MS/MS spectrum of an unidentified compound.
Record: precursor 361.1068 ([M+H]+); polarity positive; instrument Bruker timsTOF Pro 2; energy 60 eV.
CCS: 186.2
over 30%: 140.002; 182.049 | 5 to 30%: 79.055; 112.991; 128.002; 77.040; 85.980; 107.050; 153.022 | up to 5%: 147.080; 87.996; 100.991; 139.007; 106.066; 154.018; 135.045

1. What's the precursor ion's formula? C17H18ClN4O3+
2. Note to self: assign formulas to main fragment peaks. 182.049 C8H9ClN3+; 140.002 C5H3ClN3+; 79.055 C6H7+
3. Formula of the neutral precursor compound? C17H17ClN4O3
4. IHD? 11
5. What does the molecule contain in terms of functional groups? carboxylic acid; amide; benzene ring; pyrrolidine; pyrimidine; aryl chloride
6. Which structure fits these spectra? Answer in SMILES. O=C(NC(C(=O)O)c1ccccc1)c1nc(N2CCCC2)ncc1Cl
